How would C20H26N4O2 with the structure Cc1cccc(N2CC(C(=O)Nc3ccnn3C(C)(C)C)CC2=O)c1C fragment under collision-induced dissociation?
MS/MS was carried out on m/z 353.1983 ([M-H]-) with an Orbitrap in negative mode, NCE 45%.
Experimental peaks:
strong (>30%): 164.046 176.046 220.109
medium (5-30%): 82.041 120.056 136.051 192.114 214.087
